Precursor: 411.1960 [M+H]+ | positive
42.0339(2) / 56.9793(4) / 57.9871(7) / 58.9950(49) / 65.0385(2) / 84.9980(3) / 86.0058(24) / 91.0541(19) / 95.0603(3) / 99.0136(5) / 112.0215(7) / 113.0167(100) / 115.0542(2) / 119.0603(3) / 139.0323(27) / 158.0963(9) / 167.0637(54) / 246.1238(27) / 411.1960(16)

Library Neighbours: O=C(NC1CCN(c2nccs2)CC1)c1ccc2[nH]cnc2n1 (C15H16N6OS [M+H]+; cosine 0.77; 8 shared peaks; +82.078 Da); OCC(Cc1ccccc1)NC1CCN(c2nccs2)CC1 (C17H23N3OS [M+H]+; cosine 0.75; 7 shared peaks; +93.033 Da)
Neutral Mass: 410.1889
Candidate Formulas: C21H26N6OS (-0.4 ppm), C15H29Cl2FN8 (+2.7 ppm), C18H33ClFN2O3P (-3.4 ppm), C16H21F3N10 (-3.8 ppm), C19H31N4O2PS (-4.4 ppm); 62 CHNOPSFCl formulas within 5 ppm
Formula: C21H26N6OS
Fragments: 167.0637 C8H11N2S+, 139.0323 C6H7N2S+, 113.0167 C4H5N2S+
Smiles: Cc1nc(C(=O)NC2CCN(c3nccs3)CC2)nn1-c1ccccc1C(C)C
Instrument: Orbitrap ID-X, MSn scans merged into one pseudo-MS2
Collision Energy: NCE 20/40/45/60 merged
